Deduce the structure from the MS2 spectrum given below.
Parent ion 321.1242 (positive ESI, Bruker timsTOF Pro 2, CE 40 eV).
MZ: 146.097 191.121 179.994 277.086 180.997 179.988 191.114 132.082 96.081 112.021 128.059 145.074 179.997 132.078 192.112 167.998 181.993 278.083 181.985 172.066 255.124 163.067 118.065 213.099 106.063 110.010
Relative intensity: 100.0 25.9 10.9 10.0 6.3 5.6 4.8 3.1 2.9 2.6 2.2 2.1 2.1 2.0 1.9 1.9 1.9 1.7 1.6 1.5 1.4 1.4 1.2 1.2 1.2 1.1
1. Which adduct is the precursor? [M+Na]+
2. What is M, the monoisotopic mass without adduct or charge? 298.1351
3. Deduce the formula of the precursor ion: C14H22N2NaO3S+
4. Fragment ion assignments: 146.097 C10H12N+, 132.082 C9H10N+
5. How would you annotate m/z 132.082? C9H10N+
6. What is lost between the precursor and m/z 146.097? C4H10NNaO3S
7. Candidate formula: C14H22N2O3S
8. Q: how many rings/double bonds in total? 5
9. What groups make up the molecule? amide; aniline nitrogen; benzene ring
10. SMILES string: CCC(Nc1ccc(CS(=O)(=O)C(C)C)cc1)C(N)=O
